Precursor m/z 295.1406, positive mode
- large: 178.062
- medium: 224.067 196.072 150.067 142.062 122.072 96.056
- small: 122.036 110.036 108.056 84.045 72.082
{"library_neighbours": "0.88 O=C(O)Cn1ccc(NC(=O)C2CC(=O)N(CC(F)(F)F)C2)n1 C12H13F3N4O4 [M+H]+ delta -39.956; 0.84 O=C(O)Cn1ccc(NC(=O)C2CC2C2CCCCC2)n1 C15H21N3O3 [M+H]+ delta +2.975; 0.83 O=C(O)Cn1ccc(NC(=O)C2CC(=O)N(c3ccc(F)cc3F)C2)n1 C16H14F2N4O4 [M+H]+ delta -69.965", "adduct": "[M+H]+", "formula": "C13H18N4O4", "smiles": "CC(C)N1CC(C(=O)Nc2ccn(CC(=O)O)n2)CC1=O", "instrument": "Bruker timsTOF Pro 2", "collision_energy": "40 eV", "ccs": "166.3"}
